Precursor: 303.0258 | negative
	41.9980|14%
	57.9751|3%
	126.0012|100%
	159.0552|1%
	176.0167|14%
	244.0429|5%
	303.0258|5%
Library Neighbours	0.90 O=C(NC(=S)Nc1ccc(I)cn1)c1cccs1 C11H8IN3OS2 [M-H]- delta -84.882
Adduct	[M-H]-
Formula	C14H12N2O2S2
Fragments	176.0167 C9H6NOS-; 126.0012 C5H4NOS-; 41.9980 CNO-
Diagnostic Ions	41.9980 = cyanate
Rdbe	10
Smiles	c1(C(=O)NC(=S)Nc2cccc(C(C)=O)c2)cccs1
Name	N-[(3-acetylphenyl)carbamothioyl]thiophene-2-carboxamide
Instrument	Orbitrap ID-X
Collision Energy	15% (normalized)
